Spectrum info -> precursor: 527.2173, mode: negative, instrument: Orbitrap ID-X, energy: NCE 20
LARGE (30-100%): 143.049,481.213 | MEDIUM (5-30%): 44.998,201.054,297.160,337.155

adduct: [M+HCOO]-
neutral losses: CH2O2 (formic acid from the adduct) to 481.213
formula: C30H30N2O4
rdbe: 17
smiles: O=C(COc1ccc2ccccc2c1)NC1CCCCC1NC(=O)COc1ccc2ccccc2c1
